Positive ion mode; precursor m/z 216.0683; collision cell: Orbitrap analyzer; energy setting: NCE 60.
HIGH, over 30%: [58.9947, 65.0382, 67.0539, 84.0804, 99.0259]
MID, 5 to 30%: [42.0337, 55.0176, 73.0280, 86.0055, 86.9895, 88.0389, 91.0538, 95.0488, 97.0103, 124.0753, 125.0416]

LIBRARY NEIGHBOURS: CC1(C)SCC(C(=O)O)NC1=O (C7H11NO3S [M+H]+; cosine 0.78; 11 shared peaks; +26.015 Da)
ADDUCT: [M+H]+
FORMULA: C9H13NO3S
NAME: (8S)-10-OXO-6-THIA-9-AZASPIRO[4.5]DECANE-8-CARBOXYLIC ACID
SMILES: S1CC(C(=O)O)NC(=O)C12CCCC2
